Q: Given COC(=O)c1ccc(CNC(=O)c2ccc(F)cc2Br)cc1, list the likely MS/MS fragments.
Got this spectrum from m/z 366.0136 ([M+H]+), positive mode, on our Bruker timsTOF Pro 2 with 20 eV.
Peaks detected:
121.065,6 / 149.060,100 / 200.935,18 / 333.988,17 / 366.015,68
